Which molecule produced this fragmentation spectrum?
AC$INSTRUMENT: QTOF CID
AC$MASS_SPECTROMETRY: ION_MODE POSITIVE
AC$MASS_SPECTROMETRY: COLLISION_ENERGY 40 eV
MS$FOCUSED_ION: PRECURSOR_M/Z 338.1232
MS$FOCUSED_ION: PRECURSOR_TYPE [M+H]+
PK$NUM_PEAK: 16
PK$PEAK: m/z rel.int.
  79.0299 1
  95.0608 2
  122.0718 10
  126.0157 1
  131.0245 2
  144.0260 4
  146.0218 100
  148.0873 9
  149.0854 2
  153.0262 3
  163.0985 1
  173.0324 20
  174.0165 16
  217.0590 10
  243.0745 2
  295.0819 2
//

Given [M+H]+, one obtains M = 338.1232 - 1.0073 = 337.1159 Da.
58 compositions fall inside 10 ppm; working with C15H14F3N5O (+2.6 ppm; RDBE 10).
Proposed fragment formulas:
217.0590 C9H8F3N2O+, loss of C6H7N3
174.0165 C7H3F3NO+, loss of C8H12N4
173.0324 C7H4F3N2+, loss of C8H11N3O
153.0262 C7H3F2N2+, loss of C8H12FN3O
148.0873 C8H10N3+, loss of C7H5F3N2O
146.0218 C6H3F3N+, loss of C9H12N4O
122.0718 C6H8N3+, loss of C9H7F3N2O
Putative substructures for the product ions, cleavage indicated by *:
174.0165 *C(=O)c1ncccc1C(F)(F)F
148.0873 *CCN(CC*)c1cnccn1
146.0218 *c1ncccc1C(F)(F)F
Matched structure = 2-{4-[3-(trifluoromethyl)pyridine-2-carbonyl]piperazin-1-yl}pyrazine, C15H14F3N5O, O=C(c1ncccc1C(F)(F)F)N1CCN(c2cnccn2)CC1
